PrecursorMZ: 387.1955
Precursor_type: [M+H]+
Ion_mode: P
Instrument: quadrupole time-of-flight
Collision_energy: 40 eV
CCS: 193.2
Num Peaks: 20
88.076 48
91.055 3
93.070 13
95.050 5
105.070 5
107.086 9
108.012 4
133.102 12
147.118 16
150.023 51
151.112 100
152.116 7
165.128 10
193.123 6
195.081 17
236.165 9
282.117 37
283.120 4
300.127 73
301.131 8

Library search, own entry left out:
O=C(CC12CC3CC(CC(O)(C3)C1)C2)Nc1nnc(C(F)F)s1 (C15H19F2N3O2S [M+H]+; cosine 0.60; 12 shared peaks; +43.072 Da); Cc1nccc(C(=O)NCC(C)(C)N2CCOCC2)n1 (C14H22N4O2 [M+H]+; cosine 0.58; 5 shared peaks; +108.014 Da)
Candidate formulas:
C11H30N8O3S2 (0.0 ppm), C18H30N2O5S (+1.8 ppm), C20H32FO2PS (+9.7 ppm); 83 CHNOPSFCl formulas within 10 ppm
Formula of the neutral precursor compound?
C18H30N2O5S
Exercise: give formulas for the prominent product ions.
300.127 C14H22NO4S+; 282.117 C14H20NO3S+; 151.112 C10H15O+; 150.023 C4H8NO3S+; 88.076 C4H10NO+
rdbe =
5
Proposed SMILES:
C1C2CC3CC(O)(C2)CC1(CC(=O)NCCS(=O)(=O)N1CCOCC1)C3
